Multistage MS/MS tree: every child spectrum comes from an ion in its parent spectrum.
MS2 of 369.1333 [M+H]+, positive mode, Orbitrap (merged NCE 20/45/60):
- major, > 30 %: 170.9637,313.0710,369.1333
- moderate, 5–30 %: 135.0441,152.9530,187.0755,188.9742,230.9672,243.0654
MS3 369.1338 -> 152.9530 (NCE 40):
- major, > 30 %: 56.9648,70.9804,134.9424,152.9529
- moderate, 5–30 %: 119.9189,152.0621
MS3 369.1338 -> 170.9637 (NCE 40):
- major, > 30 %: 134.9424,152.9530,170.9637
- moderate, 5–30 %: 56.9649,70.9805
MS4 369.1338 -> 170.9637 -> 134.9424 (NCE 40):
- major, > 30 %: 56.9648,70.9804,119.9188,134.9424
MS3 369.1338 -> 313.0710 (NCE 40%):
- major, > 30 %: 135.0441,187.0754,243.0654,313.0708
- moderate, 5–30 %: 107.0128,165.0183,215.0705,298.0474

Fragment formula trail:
C21H21O6+ -(C4H8)-> C17H13O6+
Formula: C21H20O6
Np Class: Shikimates and Phenylpropanoids; Flavonoids; Flavonols
Smiles: COc1ccc(-c2oc3c4c(cc(O)c3c(=O)c2O)OC(C)(C)CC4)cc1
Name: Anhydroicaritin
Reported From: Epimedium brevicornu
